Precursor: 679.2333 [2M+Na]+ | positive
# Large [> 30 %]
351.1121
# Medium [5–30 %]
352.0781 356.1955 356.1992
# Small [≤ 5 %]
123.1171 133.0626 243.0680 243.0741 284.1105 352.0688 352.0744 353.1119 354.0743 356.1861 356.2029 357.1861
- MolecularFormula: C18H17FN2O3
- Top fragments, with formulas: 243.0741 C11H12N2NaO3+
- Best-matching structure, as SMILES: NC(=O)C(NC(=O)C1OCCc2ccccc21)c1ccc(F)cc1
- Instrument: Bruker timsTOF Pro 2
- Which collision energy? 40 eV
- Collision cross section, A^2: 256.6
